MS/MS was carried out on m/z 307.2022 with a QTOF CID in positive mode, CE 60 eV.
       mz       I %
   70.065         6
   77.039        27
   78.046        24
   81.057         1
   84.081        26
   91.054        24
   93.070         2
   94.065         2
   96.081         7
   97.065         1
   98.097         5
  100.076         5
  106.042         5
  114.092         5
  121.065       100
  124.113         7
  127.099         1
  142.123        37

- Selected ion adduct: [M+H]+
- MONOISOTOPIC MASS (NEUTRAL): 306.1943
- Empirical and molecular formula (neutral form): C17H26N2O3
- Major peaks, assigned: 142.123 C8H16NO+, 124.113 C8H14N+, 121.065 C8H9O+, 96.081 C6H10N+, 91.054 C7H7+, 84.081 C5H10N+, 78.046 C6H6+, 77.039 C6H5+
- Are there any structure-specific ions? 121.065 = methoxybenzyl; 100.076 = methylene-morpholinium; 91.054 = benzyl/tropylium; 77.039 = phenyl
- Which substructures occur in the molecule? amide, methoxy, tertiary amine, benzene ring, morpholine
- So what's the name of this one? 2-(2,6-dimethylmorpholin-4-yl)-N-[(4-methoxyphenyl)methyl]propanamide
- Resolved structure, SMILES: COc1ccc(CNC(=O)C(C)N2CC(C)OC(C)C2)cc1
